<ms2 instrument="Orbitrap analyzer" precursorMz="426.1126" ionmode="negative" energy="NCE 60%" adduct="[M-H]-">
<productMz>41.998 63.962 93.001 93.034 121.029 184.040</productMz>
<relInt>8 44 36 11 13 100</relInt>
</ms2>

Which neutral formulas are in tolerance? C11H19F2N9O5S (+0.2 ppm), C21H21N3O5S (-0.7 ppm), C10H21ClF3N7O6 (+1.1 ppm), C13H28ClF2N3O4S2 (+4.9 ppm); 108 CHNOPSFCl formulas within 5 ppm
Write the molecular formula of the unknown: C21H21N3O5S
Fragmentation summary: 121.029 C7H5O2-, 93.034 C6H5O-, 93.001 C2H5O2S-, 63.962 O2S-, 41.998 CNO-
Are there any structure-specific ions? 41.998 = cyanate
rdbe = 13
Write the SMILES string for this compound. CCS(=O)(=O)c1ccc(-c2ccc(NC(=O)c3c(OC)cccc3OC)cc2)nn1
